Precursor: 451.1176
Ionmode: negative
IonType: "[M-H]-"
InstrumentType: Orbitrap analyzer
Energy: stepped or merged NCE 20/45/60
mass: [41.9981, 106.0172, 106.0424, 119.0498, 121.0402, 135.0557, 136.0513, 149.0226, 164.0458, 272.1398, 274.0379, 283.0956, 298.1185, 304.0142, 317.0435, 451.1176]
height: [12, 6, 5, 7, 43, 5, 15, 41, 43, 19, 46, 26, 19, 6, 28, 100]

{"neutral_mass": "452.1251", "precursor_ion": "C23H20ClN4O4-", "fragments": "317.0435 C14H10ClN4O3-, 274.0379 C13H9ClN3O2-, 164.0458 C7H6N3O2-", "diagnostic_ions": "41.9981 = cyanate", "formula": "C23H21ClN4O4", "rdbe": "15", "smiles": "COc1ccccc1CCNC(=O)c1cn(C)c2c(=O)n(-c3ccc(Cl)cc3)c(=O)[nH]c12"}
